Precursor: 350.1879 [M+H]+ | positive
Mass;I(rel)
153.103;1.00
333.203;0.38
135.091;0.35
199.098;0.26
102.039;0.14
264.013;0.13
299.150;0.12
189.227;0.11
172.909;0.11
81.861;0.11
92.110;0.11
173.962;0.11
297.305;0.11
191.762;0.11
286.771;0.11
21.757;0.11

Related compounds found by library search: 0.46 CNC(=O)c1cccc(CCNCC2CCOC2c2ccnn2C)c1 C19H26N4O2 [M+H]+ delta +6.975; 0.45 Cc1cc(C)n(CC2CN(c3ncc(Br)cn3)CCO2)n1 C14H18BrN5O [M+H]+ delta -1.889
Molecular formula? C18H24FN3O3
Which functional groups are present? alcohol, secondary amine, benzene ring, pyrazole, aryl fluoride
Assigned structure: n1c(C)c(CNCCc2cc(F)cc3c2OCOC3)c(C)n1CCO
Which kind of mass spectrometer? Bruker timsTOF Pro 2
Which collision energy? stepped 20/40/60 eV
CCS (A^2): 252.7
